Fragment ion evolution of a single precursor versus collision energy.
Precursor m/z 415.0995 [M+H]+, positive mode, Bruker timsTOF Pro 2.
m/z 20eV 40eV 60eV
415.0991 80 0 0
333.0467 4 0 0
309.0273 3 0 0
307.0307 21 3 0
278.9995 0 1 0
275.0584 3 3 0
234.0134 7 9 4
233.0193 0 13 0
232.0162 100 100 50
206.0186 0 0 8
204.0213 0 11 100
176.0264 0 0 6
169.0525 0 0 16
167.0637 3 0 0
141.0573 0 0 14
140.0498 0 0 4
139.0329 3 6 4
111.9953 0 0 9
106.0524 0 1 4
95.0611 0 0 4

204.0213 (C11H7ClNO+) becomes the base peak at high energy, while 232.0162 (C12H7ClNO2+) holds that role at low energy.
fragments: 307.0307 C14H12ClN2O2S+, 232.0162 C12H7ClNO2+, 204.0213 C11H7ClNO+, 141.0573 C10H7N+
formula: C20H19ClN4O2S
smiles: n1(C)cc(C2CSCCN2C(=O)c2ccc(Oc3ccc(Cl)cn3)cc2)cn1
name: 4-{4-[(5-chloropyridin-2-yl)oxy]benzoyl}-3-(1-methyl-1H-pyrazol-4-yl)thiomorpholine
